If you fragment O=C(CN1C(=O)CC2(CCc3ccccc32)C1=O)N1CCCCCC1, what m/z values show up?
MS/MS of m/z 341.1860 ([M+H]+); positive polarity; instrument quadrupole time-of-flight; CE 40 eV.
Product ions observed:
98.097/2|100.113/55|128.063/10|129.070/66|143.086/45|157.066/100|157.135/8|158.097/4|183.114/8|186.092/80|214.088/6|341.187/4
CCS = 179.4
